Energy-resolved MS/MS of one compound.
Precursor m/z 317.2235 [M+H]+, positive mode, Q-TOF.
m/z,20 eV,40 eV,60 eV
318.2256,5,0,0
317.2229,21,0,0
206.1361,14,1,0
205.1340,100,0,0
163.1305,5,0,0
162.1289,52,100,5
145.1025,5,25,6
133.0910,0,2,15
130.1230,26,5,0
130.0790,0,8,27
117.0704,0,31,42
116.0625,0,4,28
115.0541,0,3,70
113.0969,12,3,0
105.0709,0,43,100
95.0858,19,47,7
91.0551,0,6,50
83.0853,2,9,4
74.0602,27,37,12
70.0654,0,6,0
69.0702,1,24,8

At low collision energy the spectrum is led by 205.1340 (C12H17N2O+); at high energy, 105.0709 (C8H9+) takes over.
Q: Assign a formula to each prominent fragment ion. 205.1340 C12H17N2O+; 162.1289 C11H16N+; 145.1025 C11H13+; 133.0910 C9H11N+; 130.1230 C7H16NO+; 130.0790 C10H10+; 117.0704 C9H9+; 116.0625 C9H8+. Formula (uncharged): C19H28N2O2. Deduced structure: Cc1ccccc1C1(CNC(=O)NC2CCOC(C)(C)C2)CC1.
